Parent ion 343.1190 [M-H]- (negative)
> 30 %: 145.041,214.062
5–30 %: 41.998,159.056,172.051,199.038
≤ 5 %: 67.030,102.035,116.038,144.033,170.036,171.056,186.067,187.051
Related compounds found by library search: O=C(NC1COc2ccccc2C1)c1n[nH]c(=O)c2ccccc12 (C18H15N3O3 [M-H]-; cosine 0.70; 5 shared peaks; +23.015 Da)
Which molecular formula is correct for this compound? C20H16N4O2
Going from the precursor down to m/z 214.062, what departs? C9H7N
Which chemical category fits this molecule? Benzodiazines
Compound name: Glyantrypine
Predicted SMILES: O=C1NCc2nc3ccccc3c(=O)n2C1Cc1c[nH]c2ccccc12
Anyone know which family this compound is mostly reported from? Trichocomaceae
MS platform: Orbitrap ID-X, MSn scans merged into one pseudo-MS2
Collision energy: merged NCE 20/30/40/60
